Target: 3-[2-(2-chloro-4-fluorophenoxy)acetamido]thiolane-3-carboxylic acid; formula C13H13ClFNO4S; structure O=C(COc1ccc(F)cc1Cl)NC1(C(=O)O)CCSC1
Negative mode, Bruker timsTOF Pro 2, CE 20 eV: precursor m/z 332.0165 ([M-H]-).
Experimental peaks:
| m/z | rel. int. |
|---|---|
| 144.986 | 100 |
| 184.032 | 3 |
| 184.980 | 3 |
| 186.023 | 15 |
| 242.039 | 81 |
| 332.016 | 15 |
Collision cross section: 172.4
